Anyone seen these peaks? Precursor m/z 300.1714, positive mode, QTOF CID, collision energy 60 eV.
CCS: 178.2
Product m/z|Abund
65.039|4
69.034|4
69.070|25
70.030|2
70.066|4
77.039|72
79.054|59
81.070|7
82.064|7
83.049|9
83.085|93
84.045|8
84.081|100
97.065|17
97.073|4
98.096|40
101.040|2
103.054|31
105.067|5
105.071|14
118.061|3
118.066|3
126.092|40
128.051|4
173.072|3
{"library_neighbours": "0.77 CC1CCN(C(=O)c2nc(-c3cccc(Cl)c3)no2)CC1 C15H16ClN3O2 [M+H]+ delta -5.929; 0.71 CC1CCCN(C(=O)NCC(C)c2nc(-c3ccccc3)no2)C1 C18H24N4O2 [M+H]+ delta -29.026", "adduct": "[M+H]+", "neutral_mass": "299.1634", "formula": "C17H21N3O2", "fragments": "98.096 C6H12N+; 84.081 C5H10N+; 83.085 C6H11+; 79.054 C6H7+; 77.039 C6H5+", "smiles": "CCc1ccc(-c2noc(C(=O)N3CCC(C)CC3)n2)cc1"}
